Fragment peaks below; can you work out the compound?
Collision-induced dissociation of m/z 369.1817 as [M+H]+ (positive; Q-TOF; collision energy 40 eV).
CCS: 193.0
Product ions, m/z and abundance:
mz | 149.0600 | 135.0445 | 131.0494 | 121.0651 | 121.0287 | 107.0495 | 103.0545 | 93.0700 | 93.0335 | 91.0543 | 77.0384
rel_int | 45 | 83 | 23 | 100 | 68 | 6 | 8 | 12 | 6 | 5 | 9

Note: [M+H]+ assumed; M = 369.1817 - 1.0073 = 368.1744 Da.
Within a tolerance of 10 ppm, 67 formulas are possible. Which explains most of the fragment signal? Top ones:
C21H24N2O4 +2.2 ppm, 100%
C19H29O5P -2.3 ppm, 100%
C20H29ClO4 -2.8 ppm, 100%
Explained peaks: C21H24N2O4 ties C19H29O5P. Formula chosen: C21H24N2O4 (+2.2 ppm, RDBE 11).
Major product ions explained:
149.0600 C9H9O2+, loss of C12H16N2O2
135.0445 C8H7O2+, loss of C13H18N2O2; methylenedioxybenzyl or methoxybenzoyl
131.0494 C9H7O+, loss of C12H18N2O3
121.0651 C8H9O+, loss of C13H16N2O3
121.0287 C7H5O2+, loss of C14H20N2O2
107.0495 C7H7O+, loss of C14H18N2O3
103.0545 C8H7+, loss of C13H18N2O4
93.0700 C7H9+, loss of C14H16N2O4
77.0384 C6H5+, loss of C15H20N2O4; phenyl
For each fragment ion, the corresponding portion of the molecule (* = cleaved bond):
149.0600 *C(=O)c1ccccc1OCC
135.0445 *C(=O)c1ccc(OC)cc1
121.0651 *c1ccccc1OCC
107.0495 *c1ccc(OC)cc1
Identified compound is 1-(2-ethoxybenzoyl)-4-(4-methoxybenzoyl)piperazine; C21H24N2O4; CCOc1ccccc1C(=O)N1CCN(C(=O)c2ccc(OC)cc2)CC1
